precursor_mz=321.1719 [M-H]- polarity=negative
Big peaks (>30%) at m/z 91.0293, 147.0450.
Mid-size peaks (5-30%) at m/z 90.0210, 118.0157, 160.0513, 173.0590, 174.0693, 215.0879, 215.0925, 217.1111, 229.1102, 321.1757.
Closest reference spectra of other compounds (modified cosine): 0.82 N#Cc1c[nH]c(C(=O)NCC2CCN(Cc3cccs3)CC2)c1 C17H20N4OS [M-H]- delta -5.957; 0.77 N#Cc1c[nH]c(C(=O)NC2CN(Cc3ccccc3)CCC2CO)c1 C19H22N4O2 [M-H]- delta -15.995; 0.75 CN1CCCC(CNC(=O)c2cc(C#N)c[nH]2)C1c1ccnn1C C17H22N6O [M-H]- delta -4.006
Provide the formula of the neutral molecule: C19H22N4O
Which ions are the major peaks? 174.0693 C9H8N3O-; 147.0450 C7H5N3O-; 91.0293 C5H3N2-
Any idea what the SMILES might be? N#Cc1c[nH]c(C(=O)NCC2CCN(CCc3ccccc3)C2)c1
MS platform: Bruker timsTOF Pro 2
Which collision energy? 40 eV
Collision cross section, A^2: 195.2
